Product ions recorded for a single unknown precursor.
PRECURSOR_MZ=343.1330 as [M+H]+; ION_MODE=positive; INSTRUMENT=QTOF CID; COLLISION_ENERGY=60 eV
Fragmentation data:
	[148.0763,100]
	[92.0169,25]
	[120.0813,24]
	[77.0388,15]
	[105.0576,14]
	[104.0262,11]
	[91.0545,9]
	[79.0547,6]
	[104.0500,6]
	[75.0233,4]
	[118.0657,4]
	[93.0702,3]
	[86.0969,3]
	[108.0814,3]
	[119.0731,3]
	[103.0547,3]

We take [M+H]+, so the intact neutral weighs 343.1330 - 1.0073 = 342.1257 Da.
Accurate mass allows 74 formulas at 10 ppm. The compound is C15H22N2O5S (+2.3 ppm, 6 rings plus double bonds).
Product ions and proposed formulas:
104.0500 C7H6N+, loss of C8H17NO5S
104.0262 C7H4O+, loss of C8H19N2O4S
92.0169 C2H6NOS+, loss of C13H17NO4
86.0969 C5H12N+, loss of C10H11NO5S
79.0547 C6H7+, loss of C9H16N2O5S
77.0388 C6H5+, loss of C9H18N2O5S; phenyl
75.0233 C6H3+, loss of C9H20N2O5S
These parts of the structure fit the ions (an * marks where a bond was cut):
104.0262 *C(=O)c1ccc(*)cc1
86.0969 *NC(*)C(C)(C)C
79.0547 *c1ccc(*)cc1
77.0388 *c1ccc(*)cc1
These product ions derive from CC(C)(C)C(NC(=O)c1ccc(S(=O)(=O)N(C)C)cc1)C(=O)O, molecular formula C15H22N2O5S.
